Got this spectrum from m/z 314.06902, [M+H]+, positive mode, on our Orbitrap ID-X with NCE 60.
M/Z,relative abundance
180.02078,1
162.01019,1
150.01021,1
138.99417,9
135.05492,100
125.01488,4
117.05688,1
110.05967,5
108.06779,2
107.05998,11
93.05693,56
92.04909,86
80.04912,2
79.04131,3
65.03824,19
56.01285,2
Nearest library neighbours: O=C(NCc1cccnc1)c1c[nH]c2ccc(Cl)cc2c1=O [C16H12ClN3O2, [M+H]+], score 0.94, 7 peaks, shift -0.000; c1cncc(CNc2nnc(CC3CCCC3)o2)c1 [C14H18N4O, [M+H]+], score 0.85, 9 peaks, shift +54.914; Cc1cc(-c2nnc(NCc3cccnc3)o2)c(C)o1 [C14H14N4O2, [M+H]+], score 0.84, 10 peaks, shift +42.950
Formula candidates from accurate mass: C16H12ClN3O2 (-0.2 ppm), C9H17ClF4NO2P (-1.3 ppm), C11H13Cl2N7 (+2.5 ppm), C10H13F2NO8 (+2.6 ppm); 28 CHNOPSFCl formulas within 5 ppm
Which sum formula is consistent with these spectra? C16H12ClN3O2
Can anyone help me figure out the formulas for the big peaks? 135.05492 C7H7N2O+, 125.01488 C7H6Cl+, 107.05998 C6H7N2+, 93.05693 C6H7N+, 92.04909 C6H6N+
Characteristic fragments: 125.01488 = chlorobenzyl
How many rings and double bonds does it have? 12
Tentative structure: n1oc(-c2ccccc2Cl)cc1C(=O)NCc1cccnc1
Name: 5-(2-chlorophenyl)-N-(pyridin-3-ylmethyl)-1,2-oxazole-3-carboxamide
